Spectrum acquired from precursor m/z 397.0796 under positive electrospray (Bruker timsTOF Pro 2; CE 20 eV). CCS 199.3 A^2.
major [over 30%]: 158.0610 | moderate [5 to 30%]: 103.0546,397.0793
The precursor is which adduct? [M+H]+. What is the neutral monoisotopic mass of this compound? 396.0715. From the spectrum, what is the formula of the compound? C19H16N4O2S2. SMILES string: COc1ccccc1Nc1nnc(SCc2ncc(-c3ccccc3)o2)s1.
